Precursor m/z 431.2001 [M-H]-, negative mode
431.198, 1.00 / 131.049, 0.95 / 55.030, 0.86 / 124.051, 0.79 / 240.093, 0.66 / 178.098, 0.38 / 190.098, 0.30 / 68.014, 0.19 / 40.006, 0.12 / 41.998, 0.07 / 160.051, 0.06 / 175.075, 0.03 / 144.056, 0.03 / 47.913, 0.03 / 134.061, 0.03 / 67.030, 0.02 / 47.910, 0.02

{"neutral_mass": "432.2074", "formula": "C24H25FN6O", "fragments": "240.093 C14H11FN3-, 190.098 C10H12N3O-, 178.098 C9H12N3O-, 124.051 C5H6N3O-, 41.998 CNO-", "name": "Mizolastine", "smiles": "CN(c1nccc(=O)[nH]1)C1CCN(c2nc3ccccc3n2Cc2ccc(F)cc2)CC1", "instrument": "Orbitrap ID-X, MSn scans merged into one pseudo-MS2", "collision_energy": "stepped or merged NCE 20/30/40/60"}
